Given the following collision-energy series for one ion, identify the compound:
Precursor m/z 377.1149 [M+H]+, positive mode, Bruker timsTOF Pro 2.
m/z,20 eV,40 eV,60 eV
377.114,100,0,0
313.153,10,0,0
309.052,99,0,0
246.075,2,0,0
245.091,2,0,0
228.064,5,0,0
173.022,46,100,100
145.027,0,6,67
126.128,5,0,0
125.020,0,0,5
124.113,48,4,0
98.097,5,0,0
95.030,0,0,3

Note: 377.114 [C16H20F3N2O3S+] is the top peak at low CE, replaced by 173.022 [C8H4F3O+] once the energy is high.
Question: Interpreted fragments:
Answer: 309.052 C11H12F3N2O3S+; 173.022 C8H4F3O+; 145.027 C7H4F3+
Question: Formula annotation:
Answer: C16H19F3N2O3S
Question: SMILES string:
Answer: O=C(c1cccc(C(F)F)c1F)N1CC(S(=O)(=O)NC2CCCC2)C1
